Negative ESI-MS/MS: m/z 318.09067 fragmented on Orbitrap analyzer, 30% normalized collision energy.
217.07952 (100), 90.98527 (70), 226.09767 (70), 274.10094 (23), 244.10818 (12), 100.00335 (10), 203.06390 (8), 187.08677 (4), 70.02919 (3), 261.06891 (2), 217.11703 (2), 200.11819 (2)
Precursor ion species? [M-H]-. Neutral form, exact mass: 319.0991. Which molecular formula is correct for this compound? C15H17N3O3S. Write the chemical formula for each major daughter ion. 274.10094 C14H16N3OS-, 217.07952 C12H13N2S-, 203.06390 C11H11N2S-, 100.00335 C3H2NO3-. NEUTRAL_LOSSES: CO2 (carbon dioxide) to 274.10094. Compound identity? ({[(3-cyano-6,7,8,9-tetrahydro-5H-cyclohepta[b]pyridin-2-yl)sulfanyl]acetyl}amino)acetic acid. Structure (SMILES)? N#Cc1cc2c(nc1SCC(=O)NCC(=O)O)CCCCC2.
